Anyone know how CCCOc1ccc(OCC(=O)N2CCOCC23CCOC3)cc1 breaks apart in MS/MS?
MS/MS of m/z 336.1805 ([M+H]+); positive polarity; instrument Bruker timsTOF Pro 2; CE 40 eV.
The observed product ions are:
82.066 9 C5H8N+
83.050 12 C5H7O+
95.050 12 C6H7O+
96.082 10 C6H10N+
98.061 17 C5H8NO+
99.069 38 C5H9NO+
109.029 33 C6H5O2+
110.061 14 C6H8NO+
112.076 42 C6H10NO+
113.084 52 C6H11NO+
123.045 31 C7H7O2+
128.071 31 C6H10NO2+
140.071 79 C7H10NO2+
154.087 100 C8H12NO2+
165.092 13 C10H13O2+
185.106 30 C9H15NO3+
